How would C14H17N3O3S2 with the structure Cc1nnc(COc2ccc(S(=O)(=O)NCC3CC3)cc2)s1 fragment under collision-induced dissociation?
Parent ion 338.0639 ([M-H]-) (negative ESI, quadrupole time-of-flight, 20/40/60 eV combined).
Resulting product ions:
64.970; 0.02 / 92.027; 0.10 / 93.035; 0.10 / 108.022; 0.12 / 120.046; 0.20 / 132.012; 0.15 / 155.989; 0.12 / 160.077; 0.07 / 161.085; 0.12 / 184.007; 0.04 / 225.046; 0.36 / 226.055; 1.00 / 338.064; 0.07
CCS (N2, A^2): 184.6
